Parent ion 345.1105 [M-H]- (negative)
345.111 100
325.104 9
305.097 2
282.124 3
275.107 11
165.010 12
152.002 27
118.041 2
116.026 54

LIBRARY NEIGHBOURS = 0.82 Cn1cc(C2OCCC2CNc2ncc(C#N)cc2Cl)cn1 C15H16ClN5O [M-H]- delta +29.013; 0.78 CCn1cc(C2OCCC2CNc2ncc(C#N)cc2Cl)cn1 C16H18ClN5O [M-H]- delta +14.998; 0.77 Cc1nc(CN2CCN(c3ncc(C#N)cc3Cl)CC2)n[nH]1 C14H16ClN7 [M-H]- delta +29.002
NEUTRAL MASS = 346.1172
FORMULA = C15H18ClF3N4
FRAGMENTS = 325.104 C15H16ClF2N4-; 282.124 C14H15F3N3-; 275.107 C14H16ClN4-; 165.010 C7H4ClN3-; 152.002 C6H3ClN3-; 116.026 C6H2N3-
NEUTRAL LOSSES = FH (hydrogen fluoride) to 325.104
SMILES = c1(Cl)cc(C#N)cnc1NCCC1CCN(CC(F)(F)F)CC1
NAME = 5-chloro-6-({2-[1-(2,2,2-trifluoroethyl)piperidin-4-yl]ethyl}amino)pyridine-3-carbonitrile
INSTRUMENT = Bruker timsTOF Pro 2
COLLISION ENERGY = 40 eV
CCS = 180.9
